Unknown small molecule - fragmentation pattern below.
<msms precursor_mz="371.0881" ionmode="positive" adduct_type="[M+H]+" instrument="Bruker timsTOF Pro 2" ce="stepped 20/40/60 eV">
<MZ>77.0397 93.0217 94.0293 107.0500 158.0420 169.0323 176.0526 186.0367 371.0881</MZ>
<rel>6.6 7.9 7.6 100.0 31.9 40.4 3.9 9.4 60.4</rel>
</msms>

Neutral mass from [M+H]+: 371.0881 - 1.0073 = 370.0808 Da.
Formula: C16H16F2N2O4S, +2.5 ppm, RDBE 9 (one of 162 candidates at 10 ppm).
Breaking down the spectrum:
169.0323 C8H9O2S+, loss of C8H8F2N2O2
158.0420 C7H6F2NO+, loss of C9H11NO3S
94.0293 C5H4NO+, loss of C11H13F2NO3S
Substructures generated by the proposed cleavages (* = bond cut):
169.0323 *Cc1ccc(S(C)(=O)=O)cc1
158.0420 *c1cccc(OCC(F)F)n1
94.0293 *Oc1cccc(*)n1
Note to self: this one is CS(=O)(=O)c1ccc(CNC(=O)c2cccc(OCC(F)F)n2)cc1, C16H16F2N2O4S.
